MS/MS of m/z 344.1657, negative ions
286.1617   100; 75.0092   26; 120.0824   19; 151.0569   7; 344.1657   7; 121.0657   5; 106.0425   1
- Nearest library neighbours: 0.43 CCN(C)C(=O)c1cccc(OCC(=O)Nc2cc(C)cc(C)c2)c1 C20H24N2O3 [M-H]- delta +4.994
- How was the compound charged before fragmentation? [M-H]-
- Formulas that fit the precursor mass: C12H28FN3O5S (-1.1 ppm), C20H24FNO3 (-3.0 ppm), C16H20FN7O (+4.8 ppm), C13H26F3N3O2S (+9.3 ppm); 48 CHNOPSFCl formulas within 10 ppm
- What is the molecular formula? C20H24FNO3
- Substructures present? amide; alcohol; benzene ring; aryl fluoride
- 2D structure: Cc1cc(C)cc(OCC(=O)NCC(CO)Cc2ccc(F)cc2)c1
- Instrument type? Bruker timsTOF Pro 2
- Energy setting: 20 eV
- CCS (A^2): 184.7
